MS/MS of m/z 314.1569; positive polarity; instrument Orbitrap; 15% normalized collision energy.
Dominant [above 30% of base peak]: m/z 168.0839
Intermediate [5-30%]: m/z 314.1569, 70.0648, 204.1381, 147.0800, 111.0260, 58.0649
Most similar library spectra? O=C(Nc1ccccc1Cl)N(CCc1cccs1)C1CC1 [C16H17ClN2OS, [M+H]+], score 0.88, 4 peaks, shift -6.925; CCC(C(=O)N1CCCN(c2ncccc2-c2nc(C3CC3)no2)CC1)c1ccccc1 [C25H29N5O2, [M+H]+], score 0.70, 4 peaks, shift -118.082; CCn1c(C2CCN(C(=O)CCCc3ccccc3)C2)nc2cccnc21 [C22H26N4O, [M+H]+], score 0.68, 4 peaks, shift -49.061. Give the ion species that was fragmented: [M+H]+. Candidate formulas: C11H27N3O3S2 (+0.8 ppm), C19H23NOS (-1.3 ppm), C13H22F3NO4 (-1.5 ppm), C12H20FN7S (+3.6 ppm); 13 CHNOPSFCl formulas within 5 ppm. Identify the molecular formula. C19H23NOS. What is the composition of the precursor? C19H24NOS+. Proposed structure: O=C(CCCc1ccccc1)N(CCc1cccs1)C1CC1.
